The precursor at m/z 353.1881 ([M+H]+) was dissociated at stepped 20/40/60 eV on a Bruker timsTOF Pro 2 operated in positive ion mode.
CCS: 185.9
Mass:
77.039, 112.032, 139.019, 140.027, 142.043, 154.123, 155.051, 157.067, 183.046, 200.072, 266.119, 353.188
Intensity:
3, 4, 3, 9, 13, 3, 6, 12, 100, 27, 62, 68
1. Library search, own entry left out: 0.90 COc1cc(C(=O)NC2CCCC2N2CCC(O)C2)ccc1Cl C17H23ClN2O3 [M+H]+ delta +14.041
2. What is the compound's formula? C18H25FN2O4
3. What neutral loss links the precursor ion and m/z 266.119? C4H9NO
4. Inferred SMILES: C1CC(O)CN1C1CCCC1NC(=O)c1cc(OC)c(OC)cc1F
